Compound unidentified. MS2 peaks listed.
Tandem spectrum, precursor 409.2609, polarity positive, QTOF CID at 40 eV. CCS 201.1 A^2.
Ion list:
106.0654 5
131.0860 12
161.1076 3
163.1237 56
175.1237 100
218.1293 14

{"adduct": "[M+H]+", "formula": "C24H32N4O2", "groups": "aniline nitrogen, urea, benzene ring, pyridine, morpholine, pyrrolidine", "smiles": "Cc1ccc(CNC(=O)N2CCOC(CCc3ccccc3)C2)c(N2CCCC2)n1"}
